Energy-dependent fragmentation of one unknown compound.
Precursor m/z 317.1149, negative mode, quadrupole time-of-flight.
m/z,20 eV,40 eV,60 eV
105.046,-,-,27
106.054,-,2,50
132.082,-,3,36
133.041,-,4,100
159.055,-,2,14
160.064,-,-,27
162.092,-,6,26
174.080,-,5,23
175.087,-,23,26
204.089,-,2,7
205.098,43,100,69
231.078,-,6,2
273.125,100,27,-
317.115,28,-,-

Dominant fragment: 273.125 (C15H17N2O3-) at low energy, 133.041 (C7H5N2O-) at high energy.
How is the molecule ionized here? [M-H]-
What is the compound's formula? C16H18N2O5
Output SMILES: O=C(Nc1ccc(NC(=O)C2(C(=O)O)CC2)cc1)C1CCCO1
Known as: 1-{[4-(oxolane-2-amido)phenyl]carbamoyl}cyclopropane-1-carboxylic acid
